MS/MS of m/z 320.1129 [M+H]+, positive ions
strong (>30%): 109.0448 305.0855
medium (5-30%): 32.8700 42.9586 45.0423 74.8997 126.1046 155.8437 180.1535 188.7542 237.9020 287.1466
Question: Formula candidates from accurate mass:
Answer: C11H20F3NO4S (-2.8 ppm), C17H18FNO2S (+4.4 ppm), C14H16F3NO4 (+7.8 ppm); 53 CHNOPSFCl formulas within 10 ppm
Question: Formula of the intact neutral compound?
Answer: C17H18FNO2S
Question: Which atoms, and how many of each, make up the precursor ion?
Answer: C17H19FNO2S+
Question: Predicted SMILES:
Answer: CN(Cc1cccc(F)c1)C(=O)Cc1ccc(S(C)=O)cc1
Question: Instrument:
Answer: Bruker timsTOF Pro 2
Question: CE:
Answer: 20/40/60 eV combined
Question: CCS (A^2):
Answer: 189.4
